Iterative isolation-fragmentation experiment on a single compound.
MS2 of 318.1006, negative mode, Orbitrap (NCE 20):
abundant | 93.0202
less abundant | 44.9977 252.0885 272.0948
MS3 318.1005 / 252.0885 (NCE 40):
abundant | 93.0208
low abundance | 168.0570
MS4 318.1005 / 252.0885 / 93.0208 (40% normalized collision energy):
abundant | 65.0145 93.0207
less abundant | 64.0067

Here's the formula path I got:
C14H13FN5O3-, minus CH3FO2 gives C13H10N5O-, minus C10H9NO gives C3HN4-
Adduct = [M+HCOO]-
Formula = C13H12FN5O
Smiles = n1(CC(=O)N(C)Cc2ccccc2F)cnc(C#N)n1
